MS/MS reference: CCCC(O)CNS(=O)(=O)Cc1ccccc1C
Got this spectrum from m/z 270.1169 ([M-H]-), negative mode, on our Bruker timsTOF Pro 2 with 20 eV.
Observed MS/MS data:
big peaks (30-100%): 166.055; 270.117
mid-size peaks (5-30%): 63.962; 64.970; 75.986; 100.077; 102.092; 148.043; 184.043
small peaks (0-5%): 91.980; 165.046
